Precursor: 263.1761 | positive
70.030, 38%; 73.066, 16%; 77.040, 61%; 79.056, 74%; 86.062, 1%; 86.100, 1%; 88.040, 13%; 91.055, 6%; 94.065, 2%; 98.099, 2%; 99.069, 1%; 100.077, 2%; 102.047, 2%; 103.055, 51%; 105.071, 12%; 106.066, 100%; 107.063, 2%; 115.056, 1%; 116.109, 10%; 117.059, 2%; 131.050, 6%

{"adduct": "[M+H]+", "formula": "C15H22N2O2", "diagnostic_ions": "91.055 = benzyl/tropylium; 77.040 = phenyl", "smiles": "CC1(C)CN(C(=O)CC(N)c2ccccc2)CCO1", "name": "3-amino-1-(2,2-dimethylmorpholin-4-yl)-3-phenylpropan-1-one", "instrument": "Bruker timsTOF Pro 2", "collision_energy": "60 eV", "ccs": "166.6"}
